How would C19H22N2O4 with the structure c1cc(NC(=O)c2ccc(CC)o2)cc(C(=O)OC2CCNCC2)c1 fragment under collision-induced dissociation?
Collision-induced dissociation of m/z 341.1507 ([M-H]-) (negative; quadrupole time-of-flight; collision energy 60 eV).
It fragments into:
# peak_mz	abundance
95.0501	100
118.0292	46
77.0403	18
92.0484	9
93.0361	7
156.0453	7
91.0445	6
CCS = 194.8
